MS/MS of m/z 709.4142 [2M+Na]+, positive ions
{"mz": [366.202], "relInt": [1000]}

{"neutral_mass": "343.2121", "formula": "C17H25N7O", "fragments": "366.202 C17H25N7NaO+", "instrument": "Bruker timsTOF Pro 2", "collision_energy": "20/40/60 eV combined", "ccs": "258.1"}
